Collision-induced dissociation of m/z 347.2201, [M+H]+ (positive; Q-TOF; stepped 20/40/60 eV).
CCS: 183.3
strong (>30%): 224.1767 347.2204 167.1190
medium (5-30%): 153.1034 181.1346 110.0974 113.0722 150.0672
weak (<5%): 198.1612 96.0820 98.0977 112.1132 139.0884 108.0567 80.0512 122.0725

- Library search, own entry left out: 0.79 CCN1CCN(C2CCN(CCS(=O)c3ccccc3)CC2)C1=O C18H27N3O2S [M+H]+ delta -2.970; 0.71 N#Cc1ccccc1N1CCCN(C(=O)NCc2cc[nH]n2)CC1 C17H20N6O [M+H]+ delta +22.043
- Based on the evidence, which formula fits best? C17H26N6O2
- Note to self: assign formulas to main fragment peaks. 224.1767 C12H22N3O+, 167.1190 C9H15N2O+, 153.1034 C8H13N2O+
- Which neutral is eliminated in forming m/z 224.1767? C5H5N3O
- Write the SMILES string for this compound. CCN1CCN(C2CCN(C(C)C(=O)Nc3ncccn3)CC2)C1=O
